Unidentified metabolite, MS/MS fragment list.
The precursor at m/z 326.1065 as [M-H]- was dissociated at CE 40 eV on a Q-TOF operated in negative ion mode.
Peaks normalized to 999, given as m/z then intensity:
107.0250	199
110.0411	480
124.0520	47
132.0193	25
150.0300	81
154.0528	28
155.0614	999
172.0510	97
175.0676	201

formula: C16H14FN5O2
smiles: Cc1c(C(=O)Nc2c[nH]c(C(N)=O)c2)cnn1-c1ccccc1F
